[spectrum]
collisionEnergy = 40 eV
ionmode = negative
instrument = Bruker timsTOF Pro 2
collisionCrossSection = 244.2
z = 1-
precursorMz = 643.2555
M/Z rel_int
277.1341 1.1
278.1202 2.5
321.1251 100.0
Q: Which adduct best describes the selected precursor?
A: [2M-H]-
Q: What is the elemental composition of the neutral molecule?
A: C19H18N2O3
Q: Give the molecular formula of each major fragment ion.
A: 321.1251 C19H17N2O3-
Q: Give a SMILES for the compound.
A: c1(C(=O)Nc2ccc(CC(C)C(=O)O)cc2)cc2ccccc2[nH]1
